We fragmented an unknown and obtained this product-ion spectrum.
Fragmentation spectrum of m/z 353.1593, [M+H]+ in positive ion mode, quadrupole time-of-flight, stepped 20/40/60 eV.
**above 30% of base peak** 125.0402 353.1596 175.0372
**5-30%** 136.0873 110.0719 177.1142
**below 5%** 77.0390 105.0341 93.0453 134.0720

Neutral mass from [M+H]+: 353.1593 - 1.0073 = 352.1520 Da.
58 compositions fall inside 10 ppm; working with C17H19F3N4O (+2.6 ppm; RDBE 9).
Interpretation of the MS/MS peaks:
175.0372 C8H6F3O+, loss of C9H14N4
136.0873 C7H10N3+, loss of C10H10F3NO
125.0402 C7H6FO+, loss of C10H14F2N4
77.0390 C6H5+, loss of C11H15F3N4O; phenyl
Annotated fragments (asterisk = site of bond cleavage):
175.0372 *Cc1ccc(OC(F)F)c(F)c1
125.0402 *Cc1ccc(O*)c(F)c1
The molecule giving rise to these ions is c1(N2CCN(Cc3ccc(OC(F)F)c(F)c3)CC2)nccnc1C (C17H19F3N4O).
